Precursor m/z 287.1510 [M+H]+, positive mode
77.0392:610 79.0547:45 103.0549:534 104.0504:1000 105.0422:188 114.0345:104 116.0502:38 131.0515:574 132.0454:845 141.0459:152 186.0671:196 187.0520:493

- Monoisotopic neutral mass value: 286.1430
- Which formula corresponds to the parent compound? C15H18N4O2
- Hallmark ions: 77.0392 = phenyl
- Deduced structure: CC1CN(C(=O)c2cc(-c3ccccc3O)[nH]n2)CCN1
- Which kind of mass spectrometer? Bruker timsTOF Pro 2
- Energy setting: 60 eV
- Collision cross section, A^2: 167.6
